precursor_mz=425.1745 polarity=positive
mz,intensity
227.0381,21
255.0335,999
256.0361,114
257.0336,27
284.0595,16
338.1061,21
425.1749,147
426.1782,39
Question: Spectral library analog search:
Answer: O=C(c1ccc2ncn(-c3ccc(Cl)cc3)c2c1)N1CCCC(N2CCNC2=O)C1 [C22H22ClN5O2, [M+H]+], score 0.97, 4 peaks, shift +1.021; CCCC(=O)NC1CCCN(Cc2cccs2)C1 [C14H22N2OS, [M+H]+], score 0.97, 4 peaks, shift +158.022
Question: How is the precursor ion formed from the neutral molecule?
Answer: [M+H]+
Question: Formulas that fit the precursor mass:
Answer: C23H25ClN4O2 (+1.5 ppm), C21H26F6S (+3.0 ppm), C12H25ClN10O5 (-6.1 ppm), C17H32N2O6S2 (-7.0 ppm), C14H32ClF2N4O2PS (+7.6 ppm); 175 CHNOPSFCl formulas within 10 ppm
Question: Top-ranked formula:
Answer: C23H25ClN4O2
Question: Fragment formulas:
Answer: 255.0335 C14H8ClN2O+
Question: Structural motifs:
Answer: amide; benzene ring; piperidine; imidazole; aryl chloride
Question: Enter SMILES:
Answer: c1(Cl)ccc(-n2cnc3ccc(C(=O)N4CCC(NC(=O)CCC)CC4)cc32)cc1
Question: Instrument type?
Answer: Bruker timsTOF Pro 2
Question: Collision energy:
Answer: 40 eV
Question: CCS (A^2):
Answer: 206.2
